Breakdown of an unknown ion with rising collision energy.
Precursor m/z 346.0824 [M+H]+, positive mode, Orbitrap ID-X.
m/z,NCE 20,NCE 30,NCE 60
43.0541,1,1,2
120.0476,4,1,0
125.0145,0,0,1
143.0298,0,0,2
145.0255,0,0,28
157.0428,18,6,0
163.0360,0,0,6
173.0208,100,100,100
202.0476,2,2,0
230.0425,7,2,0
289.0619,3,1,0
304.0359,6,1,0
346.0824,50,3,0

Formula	C14H14F3N3O2S
Smiles	c1(SCCC)nnc(CNC(=O)c2cccc(C(F)(F)F)c2)o1
